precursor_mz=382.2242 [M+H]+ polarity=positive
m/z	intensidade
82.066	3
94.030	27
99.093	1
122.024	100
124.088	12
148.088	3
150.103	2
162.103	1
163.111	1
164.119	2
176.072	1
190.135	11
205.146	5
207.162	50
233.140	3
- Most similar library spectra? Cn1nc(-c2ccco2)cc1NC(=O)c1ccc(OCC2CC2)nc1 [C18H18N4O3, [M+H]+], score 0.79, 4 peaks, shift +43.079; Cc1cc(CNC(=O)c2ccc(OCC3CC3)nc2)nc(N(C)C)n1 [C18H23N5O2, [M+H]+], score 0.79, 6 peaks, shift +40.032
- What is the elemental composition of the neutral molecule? C21H27N5O2
- Precursor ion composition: C21H28N5O2+
- Main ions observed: 207.162 C11H19N4+, 190.135 C11H16N3+, 124.088 C6H10N3+, 122.024 C6H4NO2+, 94.030 C5H4NO+
- Does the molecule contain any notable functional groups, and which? amide, pyridine, piperidine
- SMILES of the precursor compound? O=C(c1ccc(OCC2CC2)nc1)N1CCC(c2nnc3n2CCCC3)CC1
- Instrument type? Bruker timsTOF Pro 2
- Energy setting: 60 eV
- Collision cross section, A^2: 201.7
